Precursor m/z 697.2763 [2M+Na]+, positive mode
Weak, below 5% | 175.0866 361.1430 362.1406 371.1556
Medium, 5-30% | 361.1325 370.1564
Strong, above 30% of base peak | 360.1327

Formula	C19H19N3O3
Smiles	COc1ccccc1CNC(=O)NCc1cc(-c2ccccc2)on1
Instrument	Bruker timsTOF Pro 2
Collision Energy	40 eV
Ccs	255.5
